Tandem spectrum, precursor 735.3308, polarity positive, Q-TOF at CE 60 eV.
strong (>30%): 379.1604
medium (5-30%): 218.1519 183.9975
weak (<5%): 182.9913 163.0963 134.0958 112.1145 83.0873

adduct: [2M+Na]+
neutral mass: 356.1705
formula: C16H28N4OS2
name: N-cyclohexyl-2-{[5-(dimethylamino)-1,3,4-thiadiazol-2-yl]sulfanyl}-N,3-dimethylbutanamide
smiles: CC(C)C(Sc1nnc(N(C)C)s1)C(=O)N(C)C1CCCCC1
